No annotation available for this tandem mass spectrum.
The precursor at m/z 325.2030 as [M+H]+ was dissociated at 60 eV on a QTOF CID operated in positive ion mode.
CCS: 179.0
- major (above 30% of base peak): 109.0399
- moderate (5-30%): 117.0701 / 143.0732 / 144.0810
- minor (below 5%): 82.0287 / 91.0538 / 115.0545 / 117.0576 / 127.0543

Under [M+H]+, neutral M equals 325.2030 - 1.0073 = 324.1957 Da.
Q: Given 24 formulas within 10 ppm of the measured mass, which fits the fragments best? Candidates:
C16H25FN4O2 -1.3 ppm, 96%
C19H24N4O +2.2 ppm, 99%
C17H29N2O2P -2.9 ppm, 96%
Best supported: C19H24N4O, mass error +2.2 ppm, RDBE 10.
The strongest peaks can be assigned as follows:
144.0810 C10H10N+, loss of C9H15N3O
143.0732 C10H9N+, loss of C9H16N3O
127.0543 C10H7+, loss of C9H18N4O
115.0545 C9H7+, loss of C10H18N4O
109.0399 C5H5N2O+, loss of C14H20N2
Interpreted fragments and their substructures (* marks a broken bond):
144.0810 *CCc1c[nH]c2ccccc12
143.0732 *CCc1c[nH]c2ccccc12
109.0399 *C(=O)c1cnn(*)c1C
Final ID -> CCC(C)n1ncc(C(=O)NCCc2c[nH]c3ccccc23)c1C | C19H24N4O
